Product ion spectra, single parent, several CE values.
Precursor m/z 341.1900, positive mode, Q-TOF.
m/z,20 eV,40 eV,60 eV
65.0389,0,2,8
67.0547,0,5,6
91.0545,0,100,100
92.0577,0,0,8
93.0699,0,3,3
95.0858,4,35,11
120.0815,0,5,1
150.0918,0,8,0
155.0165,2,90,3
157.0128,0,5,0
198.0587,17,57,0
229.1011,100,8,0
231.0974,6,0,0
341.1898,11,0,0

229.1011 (C10H17N2O2S+) is most intense at low collision energy but is overtaken by 91.0545 (C7H7+) at high collision energy.
Q: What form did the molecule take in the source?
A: [M+H]+
Q: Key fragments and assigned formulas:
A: 229.1011 C10H17N2O2S+; 198.0587 C9H12NO2S+; 155.0165 C7H7O2S+; 95.0858 C7H11+; 91.0545 C7H7+
Q: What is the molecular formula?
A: C17H28N2O3S
Q: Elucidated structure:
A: CN(Cc1cccc(S(=O)(=O)N(C)C)c1)C1(CO)CCCCC1
